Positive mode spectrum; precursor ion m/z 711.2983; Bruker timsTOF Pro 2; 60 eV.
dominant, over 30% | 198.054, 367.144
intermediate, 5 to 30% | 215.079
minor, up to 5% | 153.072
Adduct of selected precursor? [2M+Na]+
What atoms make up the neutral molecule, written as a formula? C19H21FN2O3
In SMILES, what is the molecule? C(C)(NC(=O)c1cc2c([nH]c1=O)CCCC2)c1ccc(OC)c(F)c1
